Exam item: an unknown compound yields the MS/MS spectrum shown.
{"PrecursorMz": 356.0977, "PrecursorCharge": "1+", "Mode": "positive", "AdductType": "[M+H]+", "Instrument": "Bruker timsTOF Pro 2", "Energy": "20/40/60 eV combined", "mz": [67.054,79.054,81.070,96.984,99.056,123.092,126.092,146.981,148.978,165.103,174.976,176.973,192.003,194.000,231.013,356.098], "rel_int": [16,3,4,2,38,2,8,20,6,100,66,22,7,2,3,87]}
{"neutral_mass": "355.0899", "precursor_ion": "C16H17ClF2N3O2+", "fragments": "174.976 C7H2ClF2O+; 146.981 C6H2ClF2+; 99.056 C4H7N2O+", "formula": "C16H16ClF2N3O2", "rdbe": "9", "groups": "amide; benzene ring; aryl fluoride; aryl chloride", "smiles": "Cc1nnc(CC2CCC(NC(=O)c3cc(F)c(Cl)cc3F)C2)o1", "name": "4-chloro-2,5-difluoro-N-[(1S,3R)-3-[(5-methyl-1,3,4-oxadiazol-2-yl)methyl]cyclopentyl]benzamide"}
